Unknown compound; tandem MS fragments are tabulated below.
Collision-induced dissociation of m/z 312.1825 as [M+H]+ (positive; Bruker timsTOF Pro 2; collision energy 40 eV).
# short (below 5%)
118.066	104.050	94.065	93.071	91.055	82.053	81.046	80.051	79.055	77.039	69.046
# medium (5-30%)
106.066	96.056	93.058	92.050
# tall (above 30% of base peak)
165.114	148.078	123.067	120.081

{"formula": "C17H21N5O", "smiles": "Cc1cncc(CCc2nc(-c3cn(C)nc3C(C)C)no2)c1"}
